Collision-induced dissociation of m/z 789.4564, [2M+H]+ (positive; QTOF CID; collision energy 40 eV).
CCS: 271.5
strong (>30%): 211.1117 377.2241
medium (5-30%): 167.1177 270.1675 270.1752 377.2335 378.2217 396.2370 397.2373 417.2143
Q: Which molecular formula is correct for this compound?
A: C24H30N2O3
Q: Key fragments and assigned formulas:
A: 377.2241 C24H29N2O2+, 211.1117 C15H15O+, 167.1177 C9H15N2O+
Q: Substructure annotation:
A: alcohol; methoxy; urea; benzene ring; piperidine
Q: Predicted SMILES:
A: COc1ccc(C(Cc2ccccc2)NC(=O)N2CCC(O)(C3CC3)CC2)cc1
Q: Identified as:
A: 4-cyclopropyl-4-hydroxy-N-[1-(4-methoxyphenyl)-2-phenylethyl]piperidine-1-carboxamide
